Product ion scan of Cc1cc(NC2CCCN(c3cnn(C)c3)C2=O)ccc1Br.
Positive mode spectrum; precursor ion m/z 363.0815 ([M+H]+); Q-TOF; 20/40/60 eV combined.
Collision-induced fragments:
HIGH at m/z 150.1035 [C8H12N3+] / 238.0234 [C11H13BrN+] / 363.0823 [C16H20BrN4O+].
MID at m/z 108.0567 [C5H6N3+] / 144.0816 [C10H10N+] / 184.9840 [C7H8BrN+] / 345.0719 [C16H18BrN4+].
LOW at m/z 110.0722 [C5H8N3+] / 148.0877 [C8H10N3+] / 158.0970 [C11H12N+] / 159.1051 [C11H13N+] / 168.9655 [C7H6Br+] / 178.0984 [C9H12N3O+] / 195.9760 [C8H7BrN+] / 221.9916 [C10H9BrN+] / 266.0179 [C12H13BrNO+].
